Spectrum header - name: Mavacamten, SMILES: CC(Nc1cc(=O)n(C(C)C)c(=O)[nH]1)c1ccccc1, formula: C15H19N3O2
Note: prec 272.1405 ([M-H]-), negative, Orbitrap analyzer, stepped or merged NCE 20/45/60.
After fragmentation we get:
272.1398  100% "C15H18N3O2-"
41.9982  16% "CNO-"
168.0777  8% "C7H10N3O2-"
172.0640  5%
83.0247  4% "C3H3N2O-"
82.0659  4%
187.0874  4%
145.0769  3%
126.0306  2% "C4H4N3O2-"
